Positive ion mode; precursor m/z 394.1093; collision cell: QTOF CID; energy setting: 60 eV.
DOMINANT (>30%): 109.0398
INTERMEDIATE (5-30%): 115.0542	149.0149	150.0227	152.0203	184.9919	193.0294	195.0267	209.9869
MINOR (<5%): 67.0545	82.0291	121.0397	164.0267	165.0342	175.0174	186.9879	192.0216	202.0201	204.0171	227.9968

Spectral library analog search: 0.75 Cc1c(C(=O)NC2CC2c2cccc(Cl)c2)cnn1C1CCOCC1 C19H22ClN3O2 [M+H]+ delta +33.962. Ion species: [M+H]+. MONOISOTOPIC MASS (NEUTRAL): 393.1011. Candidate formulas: C19H21Cl2N3O2 (+2.4 ppm), C20H21F2NOS2 (-3.2 ppm), C13H15F4N7OS (+6.4 ppm); 152 CHNOPSFCl formulas within 10 ppm. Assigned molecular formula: C19H21Cl2N3O2. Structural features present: amide, benzene ring, pyrazole, aryl chloride. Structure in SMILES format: C1c2cc(Cl)cc(Cl)c2CCN1C(=O)c1cnn(C2CCOCC2)c1C.
